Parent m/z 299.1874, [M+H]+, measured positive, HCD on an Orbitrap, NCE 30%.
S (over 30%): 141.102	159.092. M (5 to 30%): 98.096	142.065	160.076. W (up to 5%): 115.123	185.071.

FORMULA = C17H22N4O
GROUPS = tertiary amine, urea, benzene ring, pyridine, pyrrolidine
SMILES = CN1CCCC1CNC(=O)NCc1cccc2cccnc12
